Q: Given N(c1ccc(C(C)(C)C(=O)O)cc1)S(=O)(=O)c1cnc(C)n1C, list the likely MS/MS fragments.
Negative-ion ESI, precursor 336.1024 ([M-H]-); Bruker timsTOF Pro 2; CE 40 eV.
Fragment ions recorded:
95.061 : 5% (C5H7N2-),
159.023 : 14% (C5H7N2O2S-),
171.080 : 5%,
250.066 : 100% (C11H12N3O2S-),
276.082 : 8% (C13H14N3O2S-),
290.098 : 50% (C14H16N3O2S-),
292.113 : 9% (C14H18N3O2S-),
336.102 : 6% (C15H18N3O4S-)
